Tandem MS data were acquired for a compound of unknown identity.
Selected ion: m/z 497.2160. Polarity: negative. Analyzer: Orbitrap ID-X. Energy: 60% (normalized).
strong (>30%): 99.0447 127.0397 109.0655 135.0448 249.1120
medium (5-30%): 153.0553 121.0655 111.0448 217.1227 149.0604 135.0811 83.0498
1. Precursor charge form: [M-H]-
2. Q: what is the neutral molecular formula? C28H34O8
3. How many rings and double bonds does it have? 12
4. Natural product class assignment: Polyketides > Aromatic polyketides > Sorbicilinoids
5. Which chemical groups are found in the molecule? lactone, ketone, alcohol
6. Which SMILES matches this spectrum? CC=CC=CC(O)=C1C(=O)C2(C)C(=O)C(C)(O)C1C(C1(C)OC(=O)C(C)=C1O)C2C(=O)CCC=CC
7. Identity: Dihydrotrichotetronine
